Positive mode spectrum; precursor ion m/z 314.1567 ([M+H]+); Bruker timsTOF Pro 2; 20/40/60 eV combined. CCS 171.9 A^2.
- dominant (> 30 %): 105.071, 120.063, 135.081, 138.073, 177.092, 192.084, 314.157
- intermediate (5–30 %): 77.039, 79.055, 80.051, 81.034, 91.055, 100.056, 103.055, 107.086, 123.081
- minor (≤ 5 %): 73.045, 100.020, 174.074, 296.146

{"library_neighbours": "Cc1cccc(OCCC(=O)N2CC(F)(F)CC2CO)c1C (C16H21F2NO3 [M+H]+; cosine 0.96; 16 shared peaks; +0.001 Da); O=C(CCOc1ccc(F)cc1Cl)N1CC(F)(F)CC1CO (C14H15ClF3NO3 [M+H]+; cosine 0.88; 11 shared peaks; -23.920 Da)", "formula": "C16H21F2NO3", "smiles": "Cc1ccc(OCCC(=O)N2CC(F)(F)CC2CO)cc1C"}
